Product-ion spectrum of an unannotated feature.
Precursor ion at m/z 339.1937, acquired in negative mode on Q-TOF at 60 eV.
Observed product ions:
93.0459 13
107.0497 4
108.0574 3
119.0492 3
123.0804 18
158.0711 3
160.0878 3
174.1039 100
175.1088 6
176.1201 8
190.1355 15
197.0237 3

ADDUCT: [M-H]-
FORMULA: C18H24N6O
SMILES: Cc1ncncc1C(=O)N1CC(c2nc(C(C)C)n[nH]2)C(C2CC2)C1
